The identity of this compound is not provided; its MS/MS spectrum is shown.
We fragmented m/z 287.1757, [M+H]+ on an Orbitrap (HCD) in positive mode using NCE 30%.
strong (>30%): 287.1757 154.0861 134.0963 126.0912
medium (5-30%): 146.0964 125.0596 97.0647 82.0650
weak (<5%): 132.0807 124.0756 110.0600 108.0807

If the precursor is [M+H]+, then M = 287.1757 - 1.0073 = 286.1684 Da.
Mass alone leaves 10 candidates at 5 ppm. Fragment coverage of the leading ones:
C17H22N2O2 +1.0 ppm, 100%
C10H22N8S -1.4 ppm, 25%
C7H20F2N8O2 +2.4 ppm, 53%
C14H23FN2O3 -3.0 ppm, 95%
C12H23ClN6 +4.0 ppm, 21%
Fragment-based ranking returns C17H22N2O2; error = +1.0 ppm, RDBE = 8.
Subformula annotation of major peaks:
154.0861 C8H12NO2+, loss of C9H11N
146.0964 C10H12N+, loss of C7H11NO2
134.0963 C9H12N+, loss of C8H11NO2
126.0912 C7H12NO+, loss of C10H11NO
125.0596 C7H9O2+, loss of C10H14N2
97.0647 C6H9O+, loss of C11H14N2O
82.0650 C5H8N+, loss of C12H15NO2
Substructures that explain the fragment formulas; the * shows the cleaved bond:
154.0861 *C(=O)C12CNCC1CCOC2
134.0963 *N1CCc2ccccc2C1
126.0912 *C12CNCC1CCOC2
Structure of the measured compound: rac-2-[(3aR,7aR)-octahydropyrano[3,4-c]pyrrole-3a-carbonyl]-1,2,3,4-tetrahydroisoquinoline, C17H22N2O2, O=C(N1CCc2ccccc2C1)C12CNCC1CCOC2.
